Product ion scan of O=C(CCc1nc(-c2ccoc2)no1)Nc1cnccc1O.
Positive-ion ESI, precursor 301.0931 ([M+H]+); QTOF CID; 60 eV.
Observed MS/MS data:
mz | I | assignment
--- | --- | ---
111.0556 | 100 | C5H7N2O+
147.0556 | 13 | C8H7N2O+
94.0292 | 10 | C5H4NO+
84.0447 | 3 | 
109.0402 | 3 | C5H5N2O+
93.0454 | 3 | C5H5N2+
107.0609 | 2 | C6H7N2+
120.0448 | 2 | C7H6NO+
CCS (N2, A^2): 167.3
